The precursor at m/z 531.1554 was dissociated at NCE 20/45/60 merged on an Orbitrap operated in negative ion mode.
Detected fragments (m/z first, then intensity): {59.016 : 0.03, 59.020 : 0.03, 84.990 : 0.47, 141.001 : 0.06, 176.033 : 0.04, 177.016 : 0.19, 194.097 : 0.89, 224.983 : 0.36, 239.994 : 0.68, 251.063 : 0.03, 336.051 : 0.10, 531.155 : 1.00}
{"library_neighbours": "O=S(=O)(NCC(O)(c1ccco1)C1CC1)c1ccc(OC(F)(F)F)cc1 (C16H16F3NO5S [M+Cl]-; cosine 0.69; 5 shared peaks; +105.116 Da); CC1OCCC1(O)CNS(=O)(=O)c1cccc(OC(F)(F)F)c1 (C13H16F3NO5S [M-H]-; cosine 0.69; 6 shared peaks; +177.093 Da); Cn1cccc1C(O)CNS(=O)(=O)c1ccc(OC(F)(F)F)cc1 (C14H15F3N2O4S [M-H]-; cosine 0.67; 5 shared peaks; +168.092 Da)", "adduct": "[M-H]-", "candidate_formulas": "C20H33FO13S (+0.2 ppm), C21H26F2N4O10 (+1.8 ppm), C27H27F3N2O4S (-3.2 ppm); 281 CHNOPSFCl formulas within 5 ppm", "formula": "C27H27F3N2O4S", "smiles": "c1cccc2c1N(C1CCCC(NS(=O)(=O)c3ccc(OC(F)(F)F)cc3)C1O)c1ccccc1CC2", "name": "SMAP-2"}
